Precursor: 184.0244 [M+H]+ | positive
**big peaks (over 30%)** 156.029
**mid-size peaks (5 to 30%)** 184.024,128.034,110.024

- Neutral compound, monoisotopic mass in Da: 183.0168
- Elemental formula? C7H5NO5
- Fragment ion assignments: 156.029 C6H6NO4+, 110.024 C5H4NO2+
- What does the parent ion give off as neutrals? CO (carbon monoxide) to 156.029
- Chemical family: Pyridinecarboxylic acids and derivatives
- Exam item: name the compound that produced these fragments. Chelidamic acid
- Molecular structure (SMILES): O=c1cc(C(=O)O)[nH]c(C(=O)O)c1
- Instrument: Orbitrap ID-X
- Which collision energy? NCE 30%
